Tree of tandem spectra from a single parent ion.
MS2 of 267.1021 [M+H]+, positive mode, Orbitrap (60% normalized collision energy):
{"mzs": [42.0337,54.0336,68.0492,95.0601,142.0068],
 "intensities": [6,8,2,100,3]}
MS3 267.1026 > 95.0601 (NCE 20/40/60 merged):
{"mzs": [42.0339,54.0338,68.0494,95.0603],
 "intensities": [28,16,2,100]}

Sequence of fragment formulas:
C10H15N6OS+ -(C5H8N4OS)-> C5H7N2+
1. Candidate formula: C10H14N6OS
2. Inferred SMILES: Cc1nnc(NC(=O)N(C)Cc2cnn(C)c2)s1
